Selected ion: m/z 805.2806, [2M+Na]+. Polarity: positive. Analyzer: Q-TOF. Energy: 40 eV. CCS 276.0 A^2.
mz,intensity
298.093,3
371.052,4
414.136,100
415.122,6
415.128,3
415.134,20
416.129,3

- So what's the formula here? C21H21N5OS
